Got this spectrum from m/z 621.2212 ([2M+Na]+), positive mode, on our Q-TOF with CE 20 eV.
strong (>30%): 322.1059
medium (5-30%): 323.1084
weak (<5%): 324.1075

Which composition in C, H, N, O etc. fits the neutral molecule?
C17H17NO4
Peak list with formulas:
322.1059 C17H17NNaO4+
